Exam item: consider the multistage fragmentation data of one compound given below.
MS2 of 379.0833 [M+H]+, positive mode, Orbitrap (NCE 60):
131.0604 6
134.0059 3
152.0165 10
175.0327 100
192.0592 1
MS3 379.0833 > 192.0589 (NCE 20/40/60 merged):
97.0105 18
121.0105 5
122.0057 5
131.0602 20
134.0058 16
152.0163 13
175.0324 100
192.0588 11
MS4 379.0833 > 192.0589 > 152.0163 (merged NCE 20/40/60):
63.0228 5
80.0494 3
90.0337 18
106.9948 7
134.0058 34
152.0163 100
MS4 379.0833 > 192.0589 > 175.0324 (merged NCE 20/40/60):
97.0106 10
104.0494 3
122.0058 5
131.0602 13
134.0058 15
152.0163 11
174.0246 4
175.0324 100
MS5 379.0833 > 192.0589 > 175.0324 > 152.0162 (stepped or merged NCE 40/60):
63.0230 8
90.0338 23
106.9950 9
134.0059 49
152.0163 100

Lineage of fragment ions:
C17H14F3N4OS+ -(C8H4F3NO)-> C9H10N3S+ -(H3N)-> C9H7N2S+
formula	C17H13F3N4OS
smiles	O=C(NCc1nccnc1-c1ccsc1)Nc1ccc(C(F)(F)F)cc1
